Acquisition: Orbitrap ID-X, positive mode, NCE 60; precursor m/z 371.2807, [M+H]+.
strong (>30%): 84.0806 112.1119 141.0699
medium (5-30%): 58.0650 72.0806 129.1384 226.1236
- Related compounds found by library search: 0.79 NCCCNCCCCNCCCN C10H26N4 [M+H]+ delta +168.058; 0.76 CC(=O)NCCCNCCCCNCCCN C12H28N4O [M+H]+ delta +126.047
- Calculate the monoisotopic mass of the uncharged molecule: 370.2733
- Formula: C22H34N4O
- Give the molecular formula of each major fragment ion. 141.0699 C11H9+; 112.1119 C7H14N+; 84.0806 C5H10N+
- Can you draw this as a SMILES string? NCCCNCCCCNCCCNC(=O)Cc1cccc2ccccc12
- Best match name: Naspm
